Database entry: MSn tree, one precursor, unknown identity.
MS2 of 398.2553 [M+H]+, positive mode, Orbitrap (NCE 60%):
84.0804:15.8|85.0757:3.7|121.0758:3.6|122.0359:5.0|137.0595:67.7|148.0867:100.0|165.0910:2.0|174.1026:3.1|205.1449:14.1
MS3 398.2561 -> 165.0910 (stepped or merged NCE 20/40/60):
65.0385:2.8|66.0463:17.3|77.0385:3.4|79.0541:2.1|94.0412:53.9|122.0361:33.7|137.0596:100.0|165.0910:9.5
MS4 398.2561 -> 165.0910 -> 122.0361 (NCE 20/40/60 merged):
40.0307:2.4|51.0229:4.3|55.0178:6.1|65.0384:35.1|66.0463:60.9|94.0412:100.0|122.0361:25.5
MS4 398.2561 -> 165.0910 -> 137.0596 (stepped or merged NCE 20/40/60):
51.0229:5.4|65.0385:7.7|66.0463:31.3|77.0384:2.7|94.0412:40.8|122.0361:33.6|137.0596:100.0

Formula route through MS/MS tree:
C22H32N5O2+ -(C12H19N5)-> C10H13O2+ -(C3H7)-> C7H6O2+
C22H32N5O2+ -(C12H19N5)-> C10H13O2+ -(C2H4)-> C8H9O2+
Question: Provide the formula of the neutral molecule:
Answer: C22H31N5O2
Question: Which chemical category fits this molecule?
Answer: Piperazines
Question: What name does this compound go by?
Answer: 1-{6-[(4-ETHOXY-3-METHOXYPHENYL)METHYL]-5H,6H,7H,8H-PYRIDO[4,3-D]PYRIMIDIN-2-YL}-4-METHYLPIPERAZINE
Question: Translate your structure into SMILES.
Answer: CCOc1ccc(CN2CCc3nc(N4CCN(C)CC4)ncc3C2)cc1OC
